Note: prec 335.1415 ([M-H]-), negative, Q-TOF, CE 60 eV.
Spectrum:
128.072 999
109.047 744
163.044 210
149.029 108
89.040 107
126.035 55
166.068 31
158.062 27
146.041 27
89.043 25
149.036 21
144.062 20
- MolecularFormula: C17H21FN2O4
- Give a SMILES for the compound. Cc1cc(F)ccc1C(=O)N(C)CC(=O)N1CCC(C(=O)O)CC1
